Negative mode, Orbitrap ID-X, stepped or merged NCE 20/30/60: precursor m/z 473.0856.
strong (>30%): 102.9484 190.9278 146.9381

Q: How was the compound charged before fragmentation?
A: [M+Cl]-
Q: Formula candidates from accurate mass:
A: C20H22O11 (0.0 ppm), C17H20ClFN8OS (+2.0 ppm), C12H20FN8O7P (-3.3 ppm), C14H32ClN2O5PS2 (-3.8 ppm); 140 CHNOPSFCl formulas within 5 ppm
Q: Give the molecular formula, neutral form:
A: C20H22O11
Q: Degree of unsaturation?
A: 10
